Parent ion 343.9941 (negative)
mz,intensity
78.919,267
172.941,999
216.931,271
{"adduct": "[M-H]-", "formula": "C13H13BrFNO4", "precursor_ion": "C13H12BrFNO4-", "fragments": "172.941 C6H3BrF-, 78.919 Br-", "diagnostic_ions": "78.919 = bromide", "groups": "carboxylic acid; amide; benzene ring; morpholine; aryl fluoride; aryl bromide", "smiles": "O=C(O)CC1CN(C(=O)c2ccc(Br)c(F)c2)CCO1", "instrument": "Bruker timsTOF Pro 2", "collision_energy": "40 eV", "ccs": "169.2"}
